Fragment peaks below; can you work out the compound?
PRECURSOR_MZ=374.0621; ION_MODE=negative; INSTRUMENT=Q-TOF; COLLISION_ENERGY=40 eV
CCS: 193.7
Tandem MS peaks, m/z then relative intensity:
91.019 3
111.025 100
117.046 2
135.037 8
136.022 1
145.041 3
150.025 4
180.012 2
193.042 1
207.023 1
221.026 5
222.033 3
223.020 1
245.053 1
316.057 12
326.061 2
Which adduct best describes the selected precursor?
[M-H]-
Predicted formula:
C17H14FN3O4S
Give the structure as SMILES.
Cc1oc(C(N)=O)cc1-c1csc(NC(=O)COc2ccccc2F)n1
Best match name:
4-{2-[2-(2-fluorophenoxy)acetamido]-1,3-thiazol-4-yl}-5-methylfuran-2-carboxamide
